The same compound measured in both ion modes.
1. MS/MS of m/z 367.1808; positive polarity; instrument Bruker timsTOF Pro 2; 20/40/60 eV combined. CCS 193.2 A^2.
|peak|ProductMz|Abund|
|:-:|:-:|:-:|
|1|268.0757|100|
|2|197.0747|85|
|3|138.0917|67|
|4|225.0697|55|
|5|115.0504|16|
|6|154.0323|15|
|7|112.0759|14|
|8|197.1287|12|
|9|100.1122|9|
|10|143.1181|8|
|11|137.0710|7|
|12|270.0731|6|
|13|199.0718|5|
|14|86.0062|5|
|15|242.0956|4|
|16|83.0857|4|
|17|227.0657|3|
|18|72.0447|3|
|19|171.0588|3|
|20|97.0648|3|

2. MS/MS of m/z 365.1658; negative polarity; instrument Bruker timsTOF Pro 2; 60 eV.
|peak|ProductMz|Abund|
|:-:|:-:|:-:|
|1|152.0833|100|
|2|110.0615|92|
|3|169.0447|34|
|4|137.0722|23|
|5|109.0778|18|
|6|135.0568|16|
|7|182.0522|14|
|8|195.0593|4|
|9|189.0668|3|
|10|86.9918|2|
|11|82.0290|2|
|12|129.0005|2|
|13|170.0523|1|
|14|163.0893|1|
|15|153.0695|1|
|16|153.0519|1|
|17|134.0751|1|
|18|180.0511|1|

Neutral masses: 366.1735 from 367.1808 as [M+H]+; 366.1731 from 365.1658 as [M-H]-.
{"formula": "C17H26N4O3S", "fragments": "from the [M+H]+ precursor, 268.0757 C11H14N3O3S+; 225.0697 C10H13N2O2S+; 197.0747 C9H13N2OS+; 154.0323 C7H8NOS+; 115.0504 C4H7N2O2+", "smiles": "CCCc1cc(O)nc(SC(C)C(=O)NC(=O)NC2CCCCC2)n1"}
